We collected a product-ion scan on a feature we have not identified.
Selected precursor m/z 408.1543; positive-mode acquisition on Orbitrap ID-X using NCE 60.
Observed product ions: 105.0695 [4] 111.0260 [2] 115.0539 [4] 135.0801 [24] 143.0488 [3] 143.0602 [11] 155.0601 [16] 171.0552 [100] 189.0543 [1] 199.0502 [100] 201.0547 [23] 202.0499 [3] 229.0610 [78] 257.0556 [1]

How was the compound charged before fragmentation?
[M+H]+
Exact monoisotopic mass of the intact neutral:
407.1481
Give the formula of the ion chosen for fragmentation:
C22H22N3O5+
What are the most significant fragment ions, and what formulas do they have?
229.0610 C12H9N2O3+; 199.0502 C11H7N2O2+; 171.0552 C10H7N2O+
Interpret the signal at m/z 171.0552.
C10H7N2O+
What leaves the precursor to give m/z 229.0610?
C10H13NO2
Proposed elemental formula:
C22H21N3O5
What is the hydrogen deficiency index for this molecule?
14
Substructure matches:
amide; methoxy; benzene ring
Structure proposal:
COc1ccccc1CCNC(=O)Cn1nc(-c2ccc3c(c2)OCO3)ccc1=O
